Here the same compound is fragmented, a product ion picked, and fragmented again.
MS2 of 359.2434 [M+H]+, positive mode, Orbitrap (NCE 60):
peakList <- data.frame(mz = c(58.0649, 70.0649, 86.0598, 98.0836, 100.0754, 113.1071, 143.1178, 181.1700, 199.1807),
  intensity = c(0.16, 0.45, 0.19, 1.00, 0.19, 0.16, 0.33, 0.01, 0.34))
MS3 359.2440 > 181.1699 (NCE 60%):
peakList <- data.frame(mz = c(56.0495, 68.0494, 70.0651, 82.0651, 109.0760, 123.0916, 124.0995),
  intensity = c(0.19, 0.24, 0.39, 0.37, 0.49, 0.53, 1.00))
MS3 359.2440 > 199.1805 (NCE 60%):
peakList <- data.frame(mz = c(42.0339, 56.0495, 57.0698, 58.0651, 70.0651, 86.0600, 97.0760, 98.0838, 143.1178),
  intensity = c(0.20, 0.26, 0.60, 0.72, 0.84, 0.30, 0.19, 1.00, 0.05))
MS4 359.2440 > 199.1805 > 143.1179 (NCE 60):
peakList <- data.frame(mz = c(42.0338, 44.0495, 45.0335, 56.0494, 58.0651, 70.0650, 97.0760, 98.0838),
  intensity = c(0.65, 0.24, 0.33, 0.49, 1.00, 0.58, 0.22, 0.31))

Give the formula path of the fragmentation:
C20H31N4O2+ -(C9H10N2O2)-> C11H21N2+
C20H31N4O2+ -(C9H8N2O)-> C11H23N2O+ -(C4H8)-> C7H15N2O+
Which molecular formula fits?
C20H30N4O2
Any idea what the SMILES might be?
Cc1ccc(-c2noc(CN3CCN(CC(O)C(C)(C)C)CC3)n2)cc1
